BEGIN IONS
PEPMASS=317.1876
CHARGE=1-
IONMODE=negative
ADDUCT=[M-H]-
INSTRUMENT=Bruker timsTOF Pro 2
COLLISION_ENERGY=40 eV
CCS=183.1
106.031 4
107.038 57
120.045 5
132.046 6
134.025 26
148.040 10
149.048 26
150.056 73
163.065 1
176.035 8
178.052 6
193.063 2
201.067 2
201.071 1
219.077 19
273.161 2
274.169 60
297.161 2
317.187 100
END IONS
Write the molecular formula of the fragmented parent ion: C18H25N2O3-. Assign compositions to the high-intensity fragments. 274.169 C16H22N2O2-, 150.056 C8H8NO2-, 107.038 C6H5NO-. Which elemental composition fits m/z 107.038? C6H5NO-. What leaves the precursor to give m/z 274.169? C2H3O. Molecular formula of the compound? C18H26N2O3. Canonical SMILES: CC(=O)Nc1ccc(O)c(C(=O)N2CCCC2CCC(C)C)c1.
